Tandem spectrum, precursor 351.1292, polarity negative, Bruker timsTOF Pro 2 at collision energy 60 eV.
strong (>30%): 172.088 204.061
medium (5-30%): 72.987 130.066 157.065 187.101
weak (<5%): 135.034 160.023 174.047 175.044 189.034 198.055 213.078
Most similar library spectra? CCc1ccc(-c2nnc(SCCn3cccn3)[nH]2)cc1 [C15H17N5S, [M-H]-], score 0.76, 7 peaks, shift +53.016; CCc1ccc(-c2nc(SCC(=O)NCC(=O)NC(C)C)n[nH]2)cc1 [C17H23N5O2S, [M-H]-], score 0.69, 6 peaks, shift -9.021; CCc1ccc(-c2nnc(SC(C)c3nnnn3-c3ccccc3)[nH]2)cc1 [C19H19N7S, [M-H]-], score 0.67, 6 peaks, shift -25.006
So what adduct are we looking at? [M-H]-
What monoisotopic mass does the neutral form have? 352.1358
Which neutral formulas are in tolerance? C19H20N4OS (+2.0 ppm), C13H20ClF3N6 (-7.2 ppm), C13H24F4O4S (+9.5 ppm); 77 CHNOPSFCl formulas within 10 ppm
Give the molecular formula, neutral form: C19H20N4OS
Determine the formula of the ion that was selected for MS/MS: C19H19N4OS-
Elucidated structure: C(C)c1ccc(-c2nnc(SC(Cc3ccccc3)C(N)=O)[nH]2)cc1
